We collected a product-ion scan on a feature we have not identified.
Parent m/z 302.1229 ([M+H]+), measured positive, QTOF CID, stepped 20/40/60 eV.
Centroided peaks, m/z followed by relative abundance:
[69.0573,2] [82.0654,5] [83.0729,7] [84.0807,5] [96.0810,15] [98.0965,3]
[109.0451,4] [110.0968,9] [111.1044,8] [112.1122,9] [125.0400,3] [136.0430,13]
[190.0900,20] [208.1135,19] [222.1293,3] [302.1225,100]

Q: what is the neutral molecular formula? C14H20FNO3S. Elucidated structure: O=S(C)(=O)CCN1CCC(Oc2ccc(F)cc2)CC1.
